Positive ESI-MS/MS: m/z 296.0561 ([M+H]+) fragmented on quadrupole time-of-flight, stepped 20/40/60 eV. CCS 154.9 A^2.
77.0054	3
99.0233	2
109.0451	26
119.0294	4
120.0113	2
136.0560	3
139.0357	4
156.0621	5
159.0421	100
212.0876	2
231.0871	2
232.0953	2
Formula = C11H12F3NO3S
Precursor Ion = C11H13F3NO3S+
Groups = amide; sulfone; benzene ring; trifluoromethyl
Smiles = CC(C(N)=O)S(=O)(=O)Cc1cccc(C(F)(F)F)c1
